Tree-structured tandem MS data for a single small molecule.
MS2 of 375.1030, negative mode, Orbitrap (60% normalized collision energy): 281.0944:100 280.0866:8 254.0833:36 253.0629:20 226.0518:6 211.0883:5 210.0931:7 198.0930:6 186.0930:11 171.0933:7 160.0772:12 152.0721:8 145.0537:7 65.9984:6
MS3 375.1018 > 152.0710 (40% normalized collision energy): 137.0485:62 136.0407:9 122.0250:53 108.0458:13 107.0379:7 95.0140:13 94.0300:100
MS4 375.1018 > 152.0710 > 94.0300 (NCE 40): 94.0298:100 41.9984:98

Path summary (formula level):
C18H19N2O5S- -(C10H9NO3S)-> C8H10NO2- -(C3H6O)-> C5H4NO-
Q: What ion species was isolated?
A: [M-H]-
Q: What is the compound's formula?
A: C18H20N2O5S
Q: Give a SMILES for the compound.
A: COc1cc(NS(=O)(=O)c2ccc3c(c2)CCCC(=O)N3)cc(OC)c1
